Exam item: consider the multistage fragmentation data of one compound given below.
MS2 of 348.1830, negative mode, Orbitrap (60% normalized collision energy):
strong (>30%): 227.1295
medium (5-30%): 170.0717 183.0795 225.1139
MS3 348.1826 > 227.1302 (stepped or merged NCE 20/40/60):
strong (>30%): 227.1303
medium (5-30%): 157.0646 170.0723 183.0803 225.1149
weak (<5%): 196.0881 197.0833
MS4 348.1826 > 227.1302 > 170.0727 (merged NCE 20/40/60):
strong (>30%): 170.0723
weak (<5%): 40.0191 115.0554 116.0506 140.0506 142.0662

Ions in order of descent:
C20H22N5O- -(C7H7NO)-> C13H15N4- -(C3H7N)-> C10H8N3-
Q: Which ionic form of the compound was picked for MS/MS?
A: [M-H]-
Q: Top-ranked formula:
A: C20H23N5O
Q: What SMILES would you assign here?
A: Cc1cc(C(=O)N2CCC(c3nc(-c4ccccc4)n[nH]3)CC2)c(C)[nH]1
